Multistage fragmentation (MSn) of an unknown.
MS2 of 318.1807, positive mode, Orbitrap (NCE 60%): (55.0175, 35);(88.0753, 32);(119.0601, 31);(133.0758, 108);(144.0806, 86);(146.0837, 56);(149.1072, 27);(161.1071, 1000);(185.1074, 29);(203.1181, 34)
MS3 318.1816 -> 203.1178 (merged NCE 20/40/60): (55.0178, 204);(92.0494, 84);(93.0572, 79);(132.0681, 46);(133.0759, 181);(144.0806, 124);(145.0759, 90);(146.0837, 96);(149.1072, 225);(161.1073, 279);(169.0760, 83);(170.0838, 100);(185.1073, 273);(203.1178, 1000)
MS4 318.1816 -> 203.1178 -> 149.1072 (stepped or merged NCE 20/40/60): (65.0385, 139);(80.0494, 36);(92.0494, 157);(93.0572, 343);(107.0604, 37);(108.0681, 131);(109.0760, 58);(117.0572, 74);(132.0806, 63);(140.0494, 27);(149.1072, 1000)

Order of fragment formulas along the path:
C17H24N3O3+ -(C5H9NO2)-> C12H15N2O+ -(C3H2O)-> C9H13N2+
What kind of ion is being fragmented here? [M+H]+. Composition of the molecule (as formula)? C17H23N3O3. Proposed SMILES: CC1(C)Nc2ccccc2N(CCC(=O)N2CCOCC2)C1=O.
